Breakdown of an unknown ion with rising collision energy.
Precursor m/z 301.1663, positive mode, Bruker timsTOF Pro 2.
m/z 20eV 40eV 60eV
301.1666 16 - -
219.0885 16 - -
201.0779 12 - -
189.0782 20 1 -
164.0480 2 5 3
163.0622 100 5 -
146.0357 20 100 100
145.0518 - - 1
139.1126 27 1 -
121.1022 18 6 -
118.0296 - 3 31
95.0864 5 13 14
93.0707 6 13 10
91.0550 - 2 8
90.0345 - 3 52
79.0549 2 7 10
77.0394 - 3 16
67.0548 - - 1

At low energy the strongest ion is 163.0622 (C7H7N4O+), but at high energy 146.0357 (C7H4N3O+) outgrows it.
{"adduct": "[M+H]+", "fragments": "219.0885 C10H11N4O2+; 201.0779 C10H9N4O+; 189.0782 C9H9N4O+; 163.0622 C7H7N4O+; 146.0357 C7H4N3O+; 139.1126 C9H15O+; 121.1022 C9H13+; 95.0864 C7H11+", "formula": "C16H20N4O2", "smiles": "O=C(NC1CCOC2(CCCC2)C1)c1cccc2nn[nH]c12", "name": "N-{6-oxaspiro[4.5]decan-9-yl}-1H-1,2,3-benzotriazole-7-carboxamide"}
